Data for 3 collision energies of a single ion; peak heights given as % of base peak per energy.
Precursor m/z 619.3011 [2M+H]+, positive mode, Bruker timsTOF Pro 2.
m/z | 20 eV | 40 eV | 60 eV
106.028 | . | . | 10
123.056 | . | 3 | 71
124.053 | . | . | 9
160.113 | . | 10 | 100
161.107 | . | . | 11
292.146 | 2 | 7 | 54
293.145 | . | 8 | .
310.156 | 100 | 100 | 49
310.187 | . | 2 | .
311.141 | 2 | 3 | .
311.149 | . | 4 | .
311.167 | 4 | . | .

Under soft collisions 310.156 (C18H20N3O2+) leads; under hard collisions 160.113 (C11H14N+) leads.
Q: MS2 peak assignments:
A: 310.156 C18H20N3O2+, 292.146 C18H18N3O+, 161.107 C10H13N2+, 160.113 C11H14N+, 123.056 C6H7N2O+
Q: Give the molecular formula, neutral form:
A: C18H19N3O2
Q: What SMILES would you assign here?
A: Cc1ccc(N2CCCC(NC(=O)c3ccncc3)C2=O)cc1
Q: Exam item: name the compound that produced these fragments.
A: N-[1-(4-methylphenyl)-2-oxopiperidin-3-yl]pyridine-4-carboxamide
